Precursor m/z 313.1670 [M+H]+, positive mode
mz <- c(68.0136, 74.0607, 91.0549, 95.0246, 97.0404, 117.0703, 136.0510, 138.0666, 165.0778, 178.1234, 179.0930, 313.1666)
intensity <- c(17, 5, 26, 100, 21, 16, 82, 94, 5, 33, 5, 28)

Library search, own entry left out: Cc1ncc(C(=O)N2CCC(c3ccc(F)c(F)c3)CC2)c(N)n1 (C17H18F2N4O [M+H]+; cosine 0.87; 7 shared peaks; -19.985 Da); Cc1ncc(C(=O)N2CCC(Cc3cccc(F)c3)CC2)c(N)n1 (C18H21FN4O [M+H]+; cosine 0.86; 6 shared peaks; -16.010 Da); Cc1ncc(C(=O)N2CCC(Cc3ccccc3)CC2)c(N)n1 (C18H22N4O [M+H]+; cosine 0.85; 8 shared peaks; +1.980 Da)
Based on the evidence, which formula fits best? C17H20N4O2
For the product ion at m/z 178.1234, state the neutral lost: C6H5N3O
Compute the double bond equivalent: 10
Can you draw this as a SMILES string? Cc1ncc(C(=O)N2CCOC(Cc3ccccc3)C2)c(N)n1
Instrument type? Bruker timsTOF Pro 2
CE: 40 eV
Collision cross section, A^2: 168.6
